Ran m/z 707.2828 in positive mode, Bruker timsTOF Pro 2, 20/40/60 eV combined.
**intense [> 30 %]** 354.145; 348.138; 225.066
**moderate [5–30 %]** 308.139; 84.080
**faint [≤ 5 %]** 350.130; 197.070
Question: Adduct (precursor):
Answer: [2M+H]+
Question: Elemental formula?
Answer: C19H19N3O4
Question: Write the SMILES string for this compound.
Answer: O=C(Nc1cccc(C(=O)N2CCCCC2C(=O)O)c1)c1cccnc1
Question: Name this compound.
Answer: 1-[3-(pyridine-3-amido)benzoyl]piperidine-2-carboxylic acid
